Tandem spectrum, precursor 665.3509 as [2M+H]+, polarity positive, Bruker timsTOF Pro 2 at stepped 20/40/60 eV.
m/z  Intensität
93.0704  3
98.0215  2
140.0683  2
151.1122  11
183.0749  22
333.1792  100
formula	C16H23F3N2O2
fragments	183.0749 C6H10F3N2O+; 151.1122 C10H15O+
rdbe	5
smiles	O=C(NC(C1CC1)C(F)(F)F)NC12CC3CC(CC(O)(C3)C1)C2
